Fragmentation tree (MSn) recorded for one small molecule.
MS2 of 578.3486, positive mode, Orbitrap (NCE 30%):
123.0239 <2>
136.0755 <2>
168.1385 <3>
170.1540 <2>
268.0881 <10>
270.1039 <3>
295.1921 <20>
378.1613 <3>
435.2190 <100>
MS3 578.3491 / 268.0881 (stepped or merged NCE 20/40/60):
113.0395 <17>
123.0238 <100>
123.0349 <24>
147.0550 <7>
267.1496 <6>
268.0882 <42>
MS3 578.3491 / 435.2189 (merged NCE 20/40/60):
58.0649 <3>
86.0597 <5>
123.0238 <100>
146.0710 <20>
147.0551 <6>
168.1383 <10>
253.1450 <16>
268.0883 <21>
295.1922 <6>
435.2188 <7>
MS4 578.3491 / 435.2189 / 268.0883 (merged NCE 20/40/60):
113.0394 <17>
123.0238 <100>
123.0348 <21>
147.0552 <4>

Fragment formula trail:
C33H45FN5O3+, minus C18H34N2O2 gives C15H11FN3O+
C33H45FN5O3+, minus C8H17NO gives C25H28FN4O2+, minus C10H17NO gives C15H11FN3O+
ADDUCT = [M+H]+
FORMULA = C33H44FN5O3
CLASS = Benzoic acids and derivatives
SMILES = CC(C)NC(=O)C1CCC(n2c(NC(=O)c3ccc(F)cc3)nc3ccc(CN4CCC(C(C)(C)O)CC4)cc32)CC1
NAME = Belizatinib
